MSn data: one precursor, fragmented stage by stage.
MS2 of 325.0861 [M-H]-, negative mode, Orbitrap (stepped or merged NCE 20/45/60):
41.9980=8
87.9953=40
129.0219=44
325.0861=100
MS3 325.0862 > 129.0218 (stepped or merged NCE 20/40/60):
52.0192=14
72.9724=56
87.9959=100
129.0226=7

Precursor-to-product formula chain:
C17H14ClN4O- -(C12H8N2O)-> C5H6ClN2-
Question: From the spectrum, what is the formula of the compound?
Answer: C17H15ClN4O
Question: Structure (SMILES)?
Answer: Cc1nn(C)c(C(=O)NN=Cc2cccc3ccccc23)c1Cl
Question: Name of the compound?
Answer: 4-chloro-1,3-dimethyl-N'-(1-naphthylmethylene)-1H-pyrazole-5-carbohydrazide
